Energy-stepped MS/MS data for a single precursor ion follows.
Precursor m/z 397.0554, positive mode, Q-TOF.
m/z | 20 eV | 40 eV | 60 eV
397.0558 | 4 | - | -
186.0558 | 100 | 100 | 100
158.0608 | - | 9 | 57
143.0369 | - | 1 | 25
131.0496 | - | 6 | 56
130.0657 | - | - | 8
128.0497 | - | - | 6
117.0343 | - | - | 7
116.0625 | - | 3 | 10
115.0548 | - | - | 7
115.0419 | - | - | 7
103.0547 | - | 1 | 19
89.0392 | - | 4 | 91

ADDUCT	[M+H]+
FORMULA	C20H17BrN2O2
NAME	N-[(1R,2S)-2-(2-bromophenyl)cyclopropyl]-2-methyl-1-oxo-1,2-dihydroisoquinoline-4-carboxamide
SMILES	Cn1cc(C(=O)NC2CC2c2ccccc2Br)c2ccccc2c1=O
